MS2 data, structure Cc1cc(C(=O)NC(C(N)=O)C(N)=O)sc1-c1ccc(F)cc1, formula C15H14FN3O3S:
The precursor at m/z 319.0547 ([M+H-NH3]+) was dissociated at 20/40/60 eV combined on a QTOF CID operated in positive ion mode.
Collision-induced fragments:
127.055	57
146.053	92
147.061	465
199.080	77
217.036	71
219.028	999
221.025	62
230.044	55
232.059	217
275.065	132
CCS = 172.7
